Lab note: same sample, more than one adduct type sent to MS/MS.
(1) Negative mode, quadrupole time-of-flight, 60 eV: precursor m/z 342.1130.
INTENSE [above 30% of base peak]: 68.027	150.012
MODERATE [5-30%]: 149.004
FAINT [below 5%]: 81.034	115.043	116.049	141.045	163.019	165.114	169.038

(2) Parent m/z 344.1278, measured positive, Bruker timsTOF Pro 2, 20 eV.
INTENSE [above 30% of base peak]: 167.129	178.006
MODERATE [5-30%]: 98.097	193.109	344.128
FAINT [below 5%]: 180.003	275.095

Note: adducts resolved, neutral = 343.1203 from 342.1130 as [M-H]-; 343.1205 from 344.1278 as [M+H]+.
1. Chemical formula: C17H18ClN5O
2. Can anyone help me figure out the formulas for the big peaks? from the [M+H]+ precursor, 275.095 C15H16ClN2O+, 193.109 C9H13N4O+, 178.006 C9H5ClNO+, 167.129 C8H15N4+, 98.097 C6H12N+
3. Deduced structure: O=C(c1[nH]c2ccccc2c1Cl)N1CCC(Cn2cncn2)CC1
